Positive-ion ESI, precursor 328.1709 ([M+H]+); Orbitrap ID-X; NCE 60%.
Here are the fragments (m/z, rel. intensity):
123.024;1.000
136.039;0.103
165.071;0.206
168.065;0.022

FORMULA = C20H22FNO2
SMILES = O=C(CCCN1CCOC(c2ccccc2)C1)c1ccc(F)cc1
